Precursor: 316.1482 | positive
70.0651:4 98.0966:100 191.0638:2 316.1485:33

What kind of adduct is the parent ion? [M+H]+. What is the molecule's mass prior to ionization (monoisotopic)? 315.1405. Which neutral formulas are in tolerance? C11H20F3N3O4 (+1.1 ppm), C17H21N3OS (+1.2 ppm), C16H23ClFNO2 (+2.5 ppm), C14H25N3OS2 (-9.5 ppm); 34 CHNOPSFCl formulas within 10 ppm. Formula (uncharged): C17H21N3OS. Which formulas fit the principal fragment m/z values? 98.0966 C6H12N+, 70.0651 C4H8N+. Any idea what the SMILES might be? C1CCCCN1CC(=O)Nc1nc(C)c(-c2ccccc2)s1. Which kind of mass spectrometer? Bruker timsTOF Pro 2. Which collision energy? 20/40/60 eV combined. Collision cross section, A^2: 180.6.
